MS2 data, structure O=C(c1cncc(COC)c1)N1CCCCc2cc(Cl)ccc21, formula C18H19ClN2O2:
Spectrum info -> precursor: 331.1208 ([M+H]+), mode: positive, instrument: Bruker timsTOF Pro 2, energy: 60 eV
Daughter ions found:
166.0057	37	C8H5ClNO+
152.0710	30	C8H10NO2+
123.0681	33
122.0603	45	C7H8NO+
108.0447	20	C6H6NO+
94.0654	64	C6H8N+
93.0578	100	C6H7N+
92.0500	32	C6H6N+
